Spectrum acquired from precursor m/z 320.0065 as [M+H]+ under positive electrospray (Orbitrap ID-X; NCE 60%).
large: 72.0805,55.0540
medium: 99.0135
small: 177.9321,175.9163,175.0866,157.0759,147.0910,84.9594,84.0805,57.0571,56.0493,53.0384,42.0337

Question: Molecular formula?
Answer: C10H14BrN3O2S
Question: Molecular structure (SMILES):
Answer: CC(C)C(NC(=O)Nc1cscc1Br)C(N)=O
